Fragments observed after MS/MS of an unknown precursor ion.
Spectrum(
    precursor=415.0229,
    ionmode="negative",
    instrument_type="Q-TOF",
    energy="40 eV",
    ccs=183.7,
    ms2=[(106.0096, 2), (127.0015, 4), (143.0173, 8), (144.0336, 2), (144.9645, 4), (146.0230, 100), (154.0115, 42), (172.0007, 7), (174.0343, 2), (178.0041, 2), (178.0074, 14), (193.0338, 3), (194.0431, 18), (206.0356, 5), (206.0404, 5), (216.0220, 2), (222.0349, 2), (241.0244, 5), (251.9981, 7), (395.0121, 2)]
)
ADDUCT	[M-H]-
NEUTRAL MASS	416.0306
PRECURSOR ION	C18H12Cl2F3N2O2-
FORMULA	C18H13Cl2F3N2O2
GROUPS	amide; benzene ring; pyrrolidine; aryl fluoride; aryl chloride
SMILES	O=C(Nc1ccc(F)c(F)c1F)C1CCCN1C(=O)c1cc(Cl)ccc1Cl
